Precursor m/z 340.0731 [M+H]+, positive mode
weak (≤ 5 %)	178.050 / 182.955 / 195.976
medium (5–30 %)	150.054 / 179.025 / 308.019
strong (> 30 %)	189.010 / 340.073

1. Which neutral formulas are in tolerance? C19H14ClNO3 (-1.2 ppm), C11H11FN7O3P (+3.9 ppm), C16H15ClFNO4 (-4.5 ppm), C18H11F2N3S (+4.9 ppm); 49 CHNOPSFCl formulas within 5 ppm
2. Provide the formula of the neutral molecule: C19H14ClNO3
3. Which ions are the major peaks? 189.010 C11H6ClO+; 178.050 C9H8NO3+; 150.054 C8H8NO2+
4. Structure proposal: O=C(Nc1ccc2c(c1)OCCO2)c1cccc2c(Cl)cccc12
5. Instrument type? Orbitrap ID-X
6. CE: NCE 20/45/60 merged
